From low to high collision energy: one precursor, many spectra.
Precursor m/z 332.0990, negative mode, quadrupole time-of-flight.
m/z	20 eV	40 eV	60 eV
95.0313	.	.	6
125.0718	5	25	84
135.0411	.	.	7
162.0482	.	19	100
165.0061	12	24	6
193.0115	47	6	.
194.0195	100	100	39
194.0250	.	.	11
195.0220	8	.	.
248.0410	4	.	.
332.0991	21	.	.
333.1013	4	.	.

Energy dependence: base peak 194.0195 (C8H5FN3S-) at low CE -> 162.0482 (C8H5FN3-) at high CE.
{"adduct": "[M-H]-", "fragments": "194.0195 C8H5FN3S-; 162.0482 C8H5FN3-; 125.0718 C6H9N2O-", "formula": "C15H16FN5OS", "smiles": "CC(C)Cc1nc(CSc2nnc(-c3ccccc3F)[nH]2)no1", "name": "3-({[5-(2-fluorophenyl)-4H-1,2,4-triazol-3-yl]sulfanyl}methyl)-5-(2-methylpropyl)-1,2,4-oxadiazole"}
